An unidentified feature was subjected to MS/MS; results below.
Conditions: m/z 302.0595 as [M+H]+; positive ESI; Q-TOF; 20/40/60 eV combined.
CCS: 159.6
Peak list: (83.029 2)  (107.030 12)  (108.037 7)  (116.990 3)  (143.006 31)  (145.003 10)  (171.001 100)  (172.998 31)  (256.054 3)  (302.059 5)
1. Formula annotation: C13H13ClFNO4
2. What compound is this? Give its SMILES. OC(=O)C1CN(C(=O)c2cc(C)c(F)cc2Cl)CCO1
